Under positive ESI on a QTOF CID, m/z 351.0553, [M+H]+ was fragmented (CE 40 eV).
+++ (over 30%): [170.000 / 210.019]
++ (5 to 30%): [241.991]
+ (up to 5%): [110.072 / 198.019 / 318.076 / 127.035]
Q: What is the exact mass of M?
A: 350.0471
Q: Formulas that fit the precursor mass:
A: C12H13F2N2O6P (+0.3 ppm), C15H12F2N4S2 (+2.5 ppm), C11H11N8O2PS (+4.8 ppm), C11H18ClF3N2OS2 (-6.0 ppm); 137 CHNOPSFCl formulas within 10 ppm
Q: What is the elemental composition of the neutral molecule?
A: C15H12F2N4S2
Q: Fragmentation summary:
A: 241.991 C10H6F2NS2+; 210.019 C10H6F2NS+
Q: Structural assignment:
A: C1CC1c1nnc(SCc2nc(-c3c(F)cccc3F)cs2)[nH]1
Q: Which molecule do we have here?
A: 3-cyclopropyl-5-({[4-(2,6-difluorophenyl)-1,3-thiazol-2-yl]methyl}sulfanyl)-4H-1,2,4-triazole
